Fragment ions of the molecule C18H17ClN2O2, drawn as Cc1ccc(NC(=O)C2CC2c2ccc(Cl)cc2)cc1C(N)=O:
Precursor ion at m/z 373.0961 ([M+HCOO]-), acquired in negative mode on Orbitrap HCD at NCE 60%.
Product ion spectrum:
41.998=69%|44.998=35%|106.066=7%|141.034=3%|149.072=100%|151.032=16%|177.011=44%
